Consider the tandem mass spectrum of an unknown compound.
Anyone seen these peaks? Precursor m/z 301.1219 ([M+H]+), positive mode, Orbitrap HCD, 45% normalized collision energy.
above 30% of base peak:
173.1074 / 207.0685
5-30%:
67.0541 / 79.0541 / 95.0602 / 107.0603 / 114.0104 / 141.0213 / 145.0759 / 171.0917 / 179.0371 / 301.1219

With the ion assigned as [M+H]+, the free molecule has mass 301.1219 - 1.0073 = 300.1146.
Entry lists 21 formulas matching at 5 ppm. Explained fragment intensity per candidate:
C13H20N2O4S +0.8 ppm, 95%
C16H17ClN4 +1.5 ppm, 100%
C12H18FN4O2P -1.7 ppm, 100%
C13H18ClFN4O -2.3 ppm, 98%
Equal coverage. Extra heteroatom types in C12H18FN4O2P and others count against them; C16H17ClN4 stands (+1.5 ppm, RDBE 10).
Assigned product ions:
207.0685 C11H12ClN2+, loss of C5H6N2
173.1074 C11H13N2+, loss of C5H5ClN2
145.0759 C9H9N2+, loss of C7H9ClN2
141.0213 C6H6ClN2+, loss of C10H12N2
114.0104 C5H5ClN+, loss of C11H13N3
107.0603 C6H7N2+, loss of C10H11ClN2
95.0602 C5H7N2+, loss of C11H11ClN2
Proposed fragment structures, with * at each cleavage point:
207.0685 *CC1CCN(c2ccncc2Cl)C1C*
173.1074 *CCC1CN(c2ccccn2)CC1*
145.0759 *C1CN(c2ccccn2)CC1*
141.0213 *CN(*)c1ccncc1Cl
In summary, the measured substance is Clc1cnccc1N1CCC2CN(c3ccccn3)CC21, of composition C16H17ClN4.
